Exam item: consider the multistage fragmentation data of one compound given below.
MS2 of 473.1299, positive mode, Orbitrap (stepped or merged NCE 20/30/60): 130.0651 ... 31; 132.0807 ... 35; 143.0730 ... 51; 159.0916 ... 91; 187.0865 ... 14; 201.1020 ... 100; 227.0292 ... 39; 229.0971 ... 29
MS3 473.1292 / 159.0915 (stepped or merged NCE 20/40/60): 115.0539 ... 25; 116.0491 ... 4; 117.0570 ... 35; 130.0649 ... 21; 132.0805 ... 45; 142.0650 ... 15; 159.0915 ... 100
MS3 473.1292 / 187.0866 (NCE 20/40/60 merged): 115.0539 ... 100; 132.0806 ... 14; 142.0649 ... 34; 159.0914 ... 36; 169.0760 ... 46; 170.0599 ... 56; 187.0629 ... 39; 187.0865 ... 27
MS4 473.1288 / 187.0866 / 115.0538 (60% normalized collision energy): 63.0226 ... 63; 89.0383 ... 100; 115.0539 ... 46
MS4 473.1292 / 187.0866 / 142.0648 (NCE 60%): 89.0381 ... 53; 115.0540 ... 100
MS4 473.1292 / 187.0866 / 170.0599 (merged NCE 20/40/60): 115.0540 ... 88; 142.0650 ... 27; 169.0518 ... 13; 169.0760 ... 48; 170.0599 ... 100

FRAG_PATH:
C22H19F6N2O3+, minus C12H8F6O3 gives C10H11N2+
C22H19F6N2O3+, minus C11H8F6O2 gives C11H11N2O+, minus C2H4N2O gives C9H7+
C22H19F6N2O3+, minus C11H8F6O2 gives C11H11N2O+, minus CH3NO gives C10H8N+
C22H19F6N2O3+, minus C11H8F6O2 gives C11H11N2O+, minus H3N gives C11H8NO+
- Ion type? [M+H]+
- Proposed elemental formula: C22H18F6N2O3
- Proposed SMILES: CC(=O)NC(Cc1c[nH]c2ccccc12)C(=O)OCc1cc(C(F)(F)F)cc(C(F)(F)F)c1
